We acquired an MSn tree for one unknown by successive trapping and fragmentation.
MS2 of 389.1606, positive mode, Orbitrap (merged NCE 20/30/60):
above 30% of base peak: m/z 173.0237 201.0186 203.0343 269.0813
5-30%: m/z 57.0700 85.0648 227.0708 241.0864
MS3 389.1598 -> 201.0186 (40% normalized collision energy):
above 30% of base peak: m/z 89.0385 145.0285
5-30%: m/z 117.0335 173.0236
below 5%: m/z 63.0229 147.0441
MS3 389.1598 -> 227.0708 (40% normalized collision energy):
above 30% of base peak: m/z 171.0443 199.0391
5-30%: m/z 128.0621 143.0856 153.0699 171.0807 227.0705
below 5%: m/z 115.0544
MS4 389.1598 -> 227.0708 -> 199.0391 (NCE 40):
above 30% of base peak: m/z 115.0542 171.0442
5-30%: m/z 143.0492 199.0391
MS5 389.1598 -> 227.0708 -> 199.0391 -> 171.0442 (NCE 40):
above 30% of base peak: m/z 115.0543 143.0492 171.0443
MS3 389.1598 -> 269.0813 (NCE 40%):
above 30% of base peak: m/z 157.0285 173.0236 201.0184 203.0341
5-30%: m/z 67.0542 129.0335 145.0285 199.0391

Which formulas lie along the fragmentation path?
C21H25O7+ -(C10H20O3)-> C11H5O4+
C21H25O7+ -(C7H14O4)-> C14H11O3+ -(C2H4)-> C12H7O3+ -(CO)-> C11H7O2+
C21H25O7+ -(C5H12O3)-> C16H13O4+
Adduct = [M+H]+
Formula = C21H24O7
Smiles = CC(C)CC(=O)OC(COc1c2occc2cc2ccc(=O)oc12)C(C)(C)O
Name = Heraclenol 2'-O-isovalerate
